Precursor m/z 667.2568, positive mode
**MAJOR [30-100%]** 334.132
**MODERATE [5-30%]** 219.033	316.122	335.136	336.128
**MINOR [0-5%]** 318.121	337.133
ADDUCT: [2M+H]+
FORMULA: C17H20ClN3O2
NAME: rac-(3R,6R)-1-[1-(3-chlorophenyl)-5-methyl-1H-pyrazole-3-carbonyl]-6-methylpiperidin-3-ol
SMILES: c1(C(=O)N2CC(O)CCC2C)cc(C)n(-c2cccc(Cl)c2)n1
INSTRUMENT: Bruker timsTOF Pro 2
COLLISION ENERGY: 40 eV
CCS: 240.1
